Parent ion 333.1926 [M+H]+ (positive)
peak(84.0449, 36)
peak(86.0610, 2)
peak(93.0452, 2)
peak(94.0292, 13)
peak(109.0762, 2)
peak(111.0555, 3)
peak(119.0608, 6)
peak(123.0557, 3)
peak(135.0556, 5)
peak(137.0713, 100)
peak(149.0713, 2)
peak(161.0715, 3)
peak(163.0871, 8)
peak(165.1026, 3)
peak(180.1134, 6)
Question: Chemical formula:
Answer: C17H24N4O3
Question: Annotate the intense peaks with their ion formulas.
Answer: 137.0713 C7H9N2O+; 94.0292 C5H4NO+; 84.0449 C4H6NO+
Question: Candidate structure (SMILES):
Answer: CCOc1cccc(N2CCN(C(=O)CC3CCC(=O)N3)CC2)n1
Question: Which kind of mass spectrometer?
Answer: Bruker timsTOF Pro 2
Question: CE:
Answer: 60 eV
Question: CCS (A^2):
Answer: 174.9
